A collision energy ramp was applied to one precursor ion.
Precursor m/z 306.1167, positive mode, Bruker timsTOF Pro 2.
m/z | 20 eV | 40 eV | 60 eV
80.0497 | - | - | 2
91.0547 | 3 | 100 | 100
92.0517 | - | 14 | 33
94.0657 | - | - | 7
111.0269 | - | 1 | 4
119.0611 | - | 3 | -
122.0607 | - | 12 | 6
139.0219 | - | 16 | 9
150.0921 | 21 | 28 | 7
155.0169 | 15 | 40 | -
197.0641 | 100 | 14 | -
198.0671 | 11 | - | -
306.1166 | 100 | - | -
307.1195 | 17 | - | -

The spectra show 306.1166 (C16H20NO3S+) as the strongest signal at low energy, with 91.0547 (C7H7+) taking its place at high energy.
{"adduct": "[M+H]+", "fragments": "197.0641 C10H13O2S+; 155.0169 C7H7O2S+; 150.0921 C9H12NO+; 139.0219 C7H7OS+; 122.0607 C7H8NO+; 91.0547 C7H7+", "formula": "C16H19NO3S", "smiles": "Cc1ccc(S(=O)(=O)CCCn2cccc(C)c2=O)cc1"}
